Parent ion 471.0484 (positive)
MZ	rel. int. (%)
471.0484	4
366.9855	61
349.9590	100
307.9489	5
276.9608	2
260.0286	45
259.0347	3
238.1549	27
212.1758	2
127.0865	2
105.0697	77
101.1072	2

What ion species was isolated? [M+H]+
What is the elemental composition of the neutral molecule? C21H19BrN4O2S
Label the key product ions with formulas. 366.9855 C13H12BrN4O2S+; 349.9590 C13H9BrN3O2S+; 307.9489 C11H7BrN3OS+; 105.0697 C8H9+
Structural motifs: amide; thioether; benzene ring; furan; aryl bromide
Putative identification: 2-{[5-(5-bromo-1-benzofuran-2-yl)-4-methyl-4H-1,2,4-triazol-3-yl]sulfanyl}-N-(1-phenylethyl)acetamide
Propose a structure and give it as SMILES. CC(NC(=O)CSc1nnc(-c2cc3cc(Br)ccc3o2)n1C)c1ccccc1
MS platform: Orbitrap ID-X
CE: 30% (normalized)
